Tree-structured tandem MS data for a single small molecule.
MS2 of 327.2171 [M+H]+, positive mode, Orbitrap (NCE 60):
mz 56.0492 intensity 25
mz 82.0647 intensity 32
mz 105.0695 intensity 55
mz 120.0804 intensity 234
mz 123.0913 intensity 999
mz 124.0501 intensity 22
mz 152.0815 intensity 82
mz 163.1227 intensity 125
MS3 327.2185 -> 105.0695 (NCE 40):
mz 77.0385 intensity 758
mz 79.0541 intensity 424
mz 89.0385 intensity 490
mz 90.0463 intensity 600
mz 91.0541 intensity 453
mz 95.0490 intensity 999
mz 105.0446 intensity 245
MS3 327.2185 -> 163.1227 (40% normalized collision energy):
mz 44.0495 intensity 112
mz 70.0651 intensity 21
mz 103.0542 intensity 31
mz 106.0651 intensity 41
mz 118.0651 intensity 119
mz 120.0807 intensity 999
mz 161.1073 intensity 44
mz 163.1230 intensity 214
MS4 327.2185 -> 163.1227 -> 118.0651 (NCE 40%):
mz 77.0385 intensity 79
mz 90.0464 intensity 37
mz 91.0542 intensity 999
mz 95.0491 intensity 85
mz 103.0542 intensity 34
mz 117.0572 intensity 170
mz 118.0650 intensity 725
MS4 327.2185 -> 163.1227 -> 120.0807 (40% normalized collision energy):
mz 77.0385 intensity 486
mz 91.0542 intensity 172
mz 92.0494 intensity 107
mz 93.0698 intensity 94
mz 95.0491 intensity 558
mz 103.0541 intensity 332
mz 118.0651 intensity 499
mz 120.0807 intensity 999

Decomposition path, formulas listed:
C19H27N4O+ -(C11H18N4O)-> C8H9+
C19H27N4O+ -(C9H12N2O)-> C10H15N2+ -(C2H7N)-> C8H8N+
C19H27N4O+ -(C9H12N2O)-> C10H15N2+ -(C2H5N)-> C8H10N+
- MolecularFormula: C19H26N4O
- SMILES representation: C(=O)(CC(C)c1c(C)n[nH]c1C)N1CCN(c2ccccc2)CC1
